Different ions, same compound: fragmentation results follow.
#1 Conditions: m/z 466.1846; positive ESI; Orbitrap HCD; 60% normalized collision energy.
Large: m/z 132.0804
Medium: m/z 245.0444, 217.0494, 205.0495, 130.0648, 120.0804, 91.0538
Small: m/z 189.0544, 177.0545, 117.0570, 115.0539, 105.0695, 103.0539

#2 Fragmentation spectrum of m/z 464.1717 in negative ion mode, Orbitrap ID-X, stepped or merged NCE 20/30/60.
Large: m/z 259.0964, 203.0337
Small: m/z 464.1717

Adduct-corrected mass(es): 465.1773 from 466.1846 as [M+H]+, 465.1790 from 464.1717 as [M-H]-.
- Formula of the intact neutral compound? C26H27NO7
- Top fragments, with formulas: from the [M+H]+ precursor, 217.0494 C12H9O4+; 205.0495 C11H9O4+; 132.0804 C9H10N+; 130.0648 C9H8N+; 120.0804 C8H10N+
- Assigned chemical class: Organic acids and derivatives / Carboxylic acids and derivatives
- Predicted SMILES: c12c(cc(OCC(=O)NC(Cc3ccccc3)C(=O)O)c3c(C)cc(=O)oc13)OC(C)(C)CC2
